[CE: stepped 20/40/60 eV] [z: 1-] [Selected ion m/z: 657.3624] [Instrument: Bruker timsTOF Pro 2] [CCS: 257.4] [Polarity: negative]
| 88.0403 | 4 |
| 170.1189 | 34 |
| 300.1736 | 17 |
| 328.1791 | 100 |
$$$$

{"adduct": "[2M-H]-", "precursor_ion": "C34H45N10O4-", "fragments": "328.1791 C17H22N5O2-, 170.1189 C9H16NO2-, 88.0403 C3H6NO2-", "formula": "C17H23N5O2", "smiles": "CC(OC1CCCCC1)C(=O)NCc1ccc(-c2nnn[nH]2)cc1"}
